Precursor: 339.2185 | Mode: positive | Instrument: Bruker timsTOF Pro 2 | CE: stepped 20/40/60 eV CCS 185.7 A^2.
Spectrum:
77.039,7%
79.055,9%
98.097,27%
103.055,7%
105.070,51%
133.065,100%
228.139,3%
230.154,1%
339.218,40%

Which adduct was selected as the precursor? [M+H]+
Which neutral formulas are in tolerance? C20H26N4O (+1.7 ppm), C12H30N6O3S (+3.6 ppm), C19H30O5 (+5.6 ppm), C18H36Cl2O (-9.2 ppm); 25 CHNOPSFCl formulas within 10 ppm
Which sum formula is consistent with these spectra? C20H26N4O
Which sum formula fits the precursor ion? C20H27N4O+
Give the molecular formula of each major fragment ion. 133.065 C9H9O+, 105.070 C8H9+, 98.097 C6H12N+
What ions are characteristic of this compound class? 77.039 = phenyl
Identify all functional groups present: amide, secondary amine, benzene ring, pyrimidine
What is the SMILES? Cc1ccc(C)c(C(=O)N(Cc2cncnc2)C2CCCNCC2)c1
